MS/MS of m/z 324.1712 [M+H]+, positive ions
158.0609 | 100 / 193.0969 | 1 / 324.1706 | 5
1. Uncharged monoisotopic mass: 323.1634
2. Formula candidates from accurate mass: C14H24F3N3S (-1.2 ppm), C10H23FN7O2P (+1.3 ppm), C19H21N3O2 (+1.7 ppm); 27 CHNOPSFCl formulas within 10 ppm
3. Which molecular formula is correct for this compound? C19H21N3O2
4. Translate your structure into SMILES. COCCN(Cc1ccccn1)C(=O)c1cn(C)c2ccccc12
5. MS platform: Bruker timsTOF Pro 2
6. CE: 20 eV
7. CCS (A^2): 176.0
